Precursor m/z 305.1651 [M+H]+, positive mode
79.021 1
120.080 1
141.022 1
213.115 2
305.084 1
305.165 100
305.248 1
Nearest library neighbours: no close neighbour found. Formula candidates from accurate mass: C20H20N2O (+0.9 ppm), C12H21F5N2O (+1.4 ppm), C10H18F2N8O (+2.2 ppm); 11 CHNOPSFCl formulas within 5 ppm. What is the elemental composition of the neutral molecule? C20H20N2O. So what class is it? Organoheterocyclic compounds / Pyridines and derivatives. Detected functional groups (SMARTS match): ketone, pyridine. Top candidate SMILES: c1ncccc1C=C1CC(CC)CC(=Cc2cccnc2)C1=O. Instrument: Orbitrap ID-X. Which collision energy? NCE 20.
